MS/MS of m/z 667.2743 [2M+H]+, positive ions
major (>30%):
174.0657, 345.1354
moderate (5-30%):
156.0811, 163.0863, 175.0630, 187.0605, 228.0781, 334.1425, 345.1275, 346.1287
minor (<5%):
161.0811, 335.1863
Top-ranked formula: C17H15N7O. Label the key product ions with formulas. 334.1425 C17H16N7O+, 187.0605 C9H7N4O+, 175.0630 C8H7N4O+, 174.0657 C9H8N3O+, 161.0811 C8H9N4+. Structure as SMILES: c1cc(-c2nnc[nH]2)ccc1NC(=O)c1cnn(C)c1-n1cccc1. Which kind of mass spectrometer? Bruker timsTOF Pro 2. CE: 60 eV. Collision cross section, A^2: 254.7.
